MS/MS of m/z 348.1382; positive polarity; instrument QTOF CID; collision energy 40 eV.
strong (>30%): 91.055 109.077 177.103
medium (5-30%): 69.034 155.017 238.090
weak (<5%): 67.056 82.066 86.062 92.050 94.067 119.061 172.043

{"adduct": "[M+H]+", "neutral_mass": "347.1304", "precursor_ion": "C17H22N3O3S+", "formula": "C17H21N3O3S", "groups": "sulfonamide; benzene ring", "smiles": "Cc1ccc(S(=O)(=O)NC2(c3noc(C4CC4)n3)CCCC2)cc1"}
